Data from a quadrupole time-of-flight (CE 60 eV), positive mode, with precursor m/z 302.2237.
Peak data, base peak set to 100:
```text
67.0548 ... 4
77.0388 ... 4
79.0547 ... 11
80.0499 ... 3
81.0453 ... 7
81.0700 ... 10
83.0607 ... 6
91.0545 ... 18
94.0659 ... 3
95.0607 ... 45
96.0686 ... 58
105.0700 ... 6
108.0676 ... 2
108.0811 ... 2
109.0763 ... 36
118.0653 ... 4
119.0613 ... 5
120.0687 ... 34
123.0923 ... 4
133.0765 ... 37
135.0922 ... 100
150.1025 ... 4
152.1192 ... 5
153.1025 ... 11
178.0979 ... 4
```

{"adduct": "[M+H]+", "neutral_mass": "301.2154", "precursor_ion": "C18H28N3O+", "fragments": "135.0922 C8H11N2+; 133.0765 C8H9N2+; 120.0687 C7H8N2+; 109.0763 C6H9N2+; 96.0686 C5H8N2+; 95.0607 C5H7N2+; 91.0545 C7H7+; 79.0547 C6H7+", "formula": "C18H27N3O", "rdbe": "7", "groups": "amide, imidazole", "smiles": "c1c(C)nc2n1CC(NC(=O)C1CC1C1CCCCC1)CC2"}
